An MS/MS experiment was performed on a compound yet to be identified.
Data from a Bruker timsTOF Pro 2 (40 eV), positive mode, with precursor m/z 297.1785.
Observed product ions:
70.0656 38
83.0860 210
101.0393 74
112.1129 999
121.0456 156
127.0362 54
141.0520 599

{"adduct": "[M+H]+", "formula": "C16H22F2N2O", "smiles": "CC1(C)CN(C(=O)CCc2cc(F)ccc2F)CCC1N"}
